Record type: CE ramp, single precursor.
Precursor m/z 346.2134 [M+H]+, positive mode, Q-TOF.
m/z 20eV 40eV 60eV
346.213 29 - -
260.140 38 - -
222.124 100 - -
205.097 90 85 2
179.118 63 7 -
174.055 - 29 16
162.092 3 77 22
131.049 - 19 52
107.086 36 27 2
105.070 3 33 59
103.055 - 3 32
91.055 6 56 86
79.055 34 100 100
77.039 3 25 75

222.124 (C11H16N3O2+) dominates at low energy and 79.055 (C6H7+) at high energy.
{"formula": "C19H27N3O3", "name": "3-(2-{[(2-cyclopropyloxan-4-yl)carbamoyl]amino}ethyl)-N-methylbenzamide", "smiles": "CNC(=O)c1cccc(CCNC(=O)NC2CCOC(C3CC3)C2)c1"}
